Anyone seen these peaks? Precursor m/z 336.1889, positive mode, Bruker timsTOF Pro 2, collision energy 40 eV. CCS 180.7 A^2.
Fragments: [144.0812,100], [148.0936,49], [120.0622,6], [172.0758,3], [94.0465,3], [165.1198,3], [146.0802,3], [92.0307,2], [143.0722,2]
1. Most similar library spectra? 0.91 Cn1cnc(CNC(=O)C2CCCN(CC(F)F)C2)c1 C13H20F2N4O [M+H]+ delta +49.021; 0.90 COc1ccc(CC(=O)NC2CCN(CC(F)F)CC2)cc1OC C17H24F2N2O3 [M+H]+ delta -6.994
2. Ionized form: [M+H]+
3. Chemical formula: C18H23F2N3O
4. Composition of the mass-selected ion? C18H24F2N3O+
5. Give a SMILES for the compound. Cc1ccc2c(CC(=O)NC3CCN(CC(F)F)CC3)c[nH]c2c1
